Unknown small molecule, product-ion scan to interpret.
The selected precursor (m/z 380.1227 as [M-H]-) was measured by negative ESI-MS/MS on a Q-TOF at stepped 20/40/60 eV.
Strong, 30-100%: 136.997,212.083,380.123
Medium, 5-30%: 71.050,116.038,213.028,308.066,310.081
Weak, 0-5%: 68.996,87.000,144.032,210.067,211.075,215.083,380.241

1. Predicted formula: C18H18F3N3O3
2. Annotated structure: CC1(C)C(NC(=O)c2ccc(-c3noc(C(F)(F)F)n3)cc2)C2CCOC21
